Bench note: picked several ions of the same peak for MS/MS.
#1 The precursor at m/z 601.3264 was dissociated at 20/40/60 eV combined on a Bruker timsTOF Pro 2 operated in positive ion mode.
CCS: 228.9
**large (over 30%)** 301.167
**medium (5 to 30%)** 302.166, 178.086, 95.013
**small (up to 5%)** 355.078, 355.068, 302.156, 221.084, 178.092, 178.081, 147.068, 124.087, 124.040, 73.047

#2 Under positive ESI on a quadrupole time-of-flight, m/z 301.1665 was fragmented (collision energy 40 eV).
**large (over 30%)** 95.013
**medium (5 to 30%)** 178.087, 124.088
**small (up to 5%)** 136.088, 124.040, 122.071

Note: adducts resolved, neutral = 300.1596 from 601.3264 as [2M+H]+; 300.1592 from 301.1665 as [M+H]+.
formula	C16H20N4O2
fragments	from the [M+H]+ precursor, 178.087 C10H12NO2+; 124.088 C6H10N3+; 124.040 C6H6NO2+; 95.013 C5H3O2+
smiles	c1cc(N(C)C2CCN(C(=O)c3ccoc3)CC2)nnc1C
